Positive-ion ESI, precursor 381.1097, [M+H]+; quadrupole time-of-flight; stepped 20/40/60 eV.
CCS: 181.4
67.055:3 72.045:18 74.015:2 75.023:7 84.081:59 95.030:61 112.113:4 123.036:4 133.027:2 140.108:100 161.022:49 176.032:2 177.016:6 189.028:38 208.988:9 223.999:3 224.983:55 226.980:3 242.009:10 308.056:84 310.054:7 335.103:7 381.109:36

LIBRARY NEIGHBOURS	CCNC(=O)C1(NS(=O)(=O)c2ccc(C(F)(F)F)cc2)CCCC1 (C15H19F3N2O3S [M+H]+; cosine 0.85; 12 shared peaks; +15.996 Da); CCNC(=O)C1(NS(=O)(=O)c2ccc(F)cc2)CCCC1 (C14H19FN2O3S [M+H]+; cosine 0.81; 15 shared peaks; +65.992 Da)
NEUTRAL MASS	380.1018
CANDIDATE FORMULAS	C15H25ClF4S2 (+0.5 ppm), C15H19F3N2O4S (+1.7 ppm), C20H17ClN4O2 (-4.2 ppm); 165 CHNOPSFCl formulas within 10 ppm
FORMULA	C15H19F3N2O4S
FRAGMENTS	308.056 C12H13F3NO3S+; 140.108 C8H14NO+; 84.081 C5H10N+
SMILES	c1cc(OC(F)(F)F)ccc1S(=O)(=O)NC1(C(=O)NCC)CCCC1
NAME	N-ethyl-1-[4-(trifluoromethoxy)benzenesulfonamido]cyclopentane-1-carboxamide
